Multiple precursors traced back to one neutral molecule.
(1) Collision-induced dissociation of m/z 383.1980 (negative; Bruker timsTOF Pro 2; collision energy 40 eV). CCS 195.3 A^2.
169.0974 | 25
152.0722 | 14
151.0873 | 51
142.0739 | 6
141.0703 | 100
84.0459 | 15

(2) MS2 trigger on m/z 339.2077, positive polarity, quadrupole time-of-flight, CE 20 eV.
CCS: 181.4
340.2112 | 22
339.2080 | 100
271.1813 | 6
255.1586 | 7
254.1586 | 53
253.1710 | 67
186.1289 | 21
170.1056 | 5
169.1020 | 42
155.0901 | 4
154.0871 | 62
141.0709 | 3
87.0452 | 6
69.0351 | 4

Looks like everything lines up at 338.1998 from 383.1980 as [M+HCOO]-; 338.2004 from 339.2077 as [M+H]+ neutral.
{"formula": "C21H26N2O2", "fragments": "from the [M+H]+ precursor, 271.1813 C17H23N2O+; 253.1710 C17H21N2+; 186.1289 C13H16N+; 169.1020 C13H13+; 154.0871 C8H12NO2+", "smiles": "CC(Cc1ccc2ccccc2c1)NC(=O)CCCNC(=O)C1CC1"}
